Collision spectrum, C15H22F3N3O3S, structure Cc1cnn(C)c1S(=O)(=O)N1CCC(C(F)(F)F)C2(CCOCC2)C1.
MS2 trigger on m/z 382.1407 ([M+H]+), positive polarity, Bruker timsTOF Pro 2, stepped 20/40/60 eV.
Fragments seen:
95.061[40]
111.056[119]
151.061[28]
159.023[263] (C5H7N2O2S+)
176.069[28] (C8H9F3N+)
177.079[28]
178.084[102] (C8H11F3N+)
206.115[48] (C10H15F3N+)
222.110[24] (C10H15F3NO+)
382.142[999] (C15H23F3N3O3S+)
Ion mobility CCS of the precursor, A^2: 181.7
